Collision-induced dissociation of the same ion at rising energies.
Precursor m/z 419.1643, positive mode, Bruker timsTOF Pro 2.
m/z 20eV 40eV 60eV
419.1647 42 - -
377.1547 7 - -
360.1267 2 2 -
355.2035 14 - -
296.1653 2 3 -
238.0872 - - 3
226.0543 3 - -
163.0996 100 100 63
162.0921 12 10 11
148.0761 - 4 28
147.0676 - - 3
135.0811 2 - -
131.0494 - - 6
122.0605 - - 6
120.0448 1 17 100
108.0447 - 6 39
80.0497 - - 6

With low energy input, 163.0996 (C10H13NO+) is the prominent product ion; with high energy input, 120.0448 (C7H6NO+) is.
Which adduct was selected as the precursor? [M+H]+. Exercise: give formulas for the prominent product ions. 163.0996 C10H13NO+; 162.0921 C10H12NO+; 148.0761 C9H10NO+; 120.0448 C7H6NO+; 108.0447 C6H6NO+. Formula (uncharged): C21H26N2O5S. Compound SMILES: COc1ccc(CCNC(C)=O)cc1S(=O)(=O)N1CC(C)(C)Oc2ccccc21.
